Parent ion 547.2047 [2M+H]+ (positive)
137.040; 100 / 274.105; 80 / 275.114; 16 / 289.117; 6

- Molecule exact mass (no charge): 273.0977
- Anyone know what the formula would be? C13H14F3NO2
- Which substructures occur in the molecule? amide, alcohol, benzene ring, pyrrolidine, aryl fluoride
- Top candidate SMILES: FC(F)C1(O)CCN(C(=O)c2cccc(F)c2C)C1
- Instrument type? Bruker timsTOF Pro 2
- Energy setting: 60 eV
- Collision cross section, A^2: 221.8
